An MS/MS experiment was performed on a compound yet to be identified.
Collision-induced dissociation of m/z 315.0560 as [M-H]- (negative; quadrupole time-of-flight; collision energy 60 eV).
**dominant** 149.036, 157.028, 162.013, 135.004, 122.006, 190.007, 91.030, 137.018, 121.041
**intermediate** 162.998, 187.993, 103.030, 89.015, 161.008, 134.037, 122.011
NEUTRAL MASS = 316.0630
PRECURSOR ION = C14H11N4O3S-
FORMULA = C14H12N4O3S
GROUPS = amide; furan; thiazole
SMILES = Cc1occc1C(=O)Nc1nc(-c2c[nH]c(C(N)=O)c2)cs1
